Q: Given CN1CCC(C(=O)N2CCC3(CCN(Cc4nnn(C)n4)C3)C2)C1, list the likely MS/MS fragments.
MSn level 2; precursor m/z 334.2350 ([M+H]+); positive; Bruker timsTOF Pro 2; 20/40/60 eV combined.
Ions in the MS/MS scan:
334.236=100 = C16H28N7O+
250.192=95 = C14H24N3O+
112.076=19 = C6H10NO+
167.119=18 = C9H15N2O+
84.082=15 = C5H10N+
82.066=15 = C5H8N+
110.061=9 = C6H8NO+
139.124=6 = C8H15N2+
96.081=5 = C6H10N+
110.097=3 = C7H12N+
195.150=3 = C11H19N2O+
108.082=3 = C7H10N+
94.066=3 = C6H8N+
207.150=2 = C12H19N2O+
Collision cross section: 179.2
